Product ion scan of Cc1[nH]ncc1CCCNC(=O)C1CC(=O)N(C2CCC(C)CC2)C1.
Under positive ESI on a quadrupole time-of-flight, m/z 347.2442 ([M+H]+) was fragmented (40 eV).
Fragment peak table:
251.151;64% [C12H19N4O2+]
234.124;6% [C12H16N3O2+]
222.124;100% [C11H16N3O2+]
204.113;3% [C11H14N3O+]
140.119;31% [C7H14N3+]
140.071;20% [C7H10NO2+]
126.128;41% [C8H16N+]
123.092;67% [C7H11N2+]
112.040;8% [C5H6NO2+]
97.101;16% [C7H13+]
95.061;28% [C5H7N2+]
84.045;8% [C4H6NO+]
